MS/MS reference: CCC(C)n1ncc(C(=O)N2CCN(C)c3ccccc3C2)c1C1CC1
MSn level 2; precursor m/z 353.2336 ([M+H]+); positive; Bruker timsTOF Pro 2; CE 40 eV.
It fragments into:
191.119	43	C11H15N2O+
178.098	3	C9H12N3O+
163.124	10	C10H15N2+
146.097	4	C10H12N+
135.056	100	C7H7N2O+
107.061	80	C6H7N2+
80.050	13
Ion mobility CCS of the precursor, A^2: 185.7
